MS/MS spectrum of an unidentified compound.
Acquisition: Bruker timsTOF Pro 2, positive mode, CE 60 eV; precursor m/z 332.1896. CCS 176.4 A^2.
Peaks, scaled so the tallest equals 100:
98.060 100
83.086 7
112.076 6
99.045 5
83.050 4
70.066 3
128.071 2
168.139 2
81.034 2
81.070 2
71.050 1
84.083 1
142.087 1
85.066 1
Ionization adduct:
[M+H]+
Label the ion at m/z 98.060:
C5H8NO+
What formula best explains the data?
C16H29NO4S
In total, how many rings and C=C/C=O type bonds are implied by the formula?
3
What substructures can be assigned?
amide
Translate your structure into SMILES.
CC1(CNC(=O)C2(S(C)(=O)=O)CCOCC2)CCCCCC1
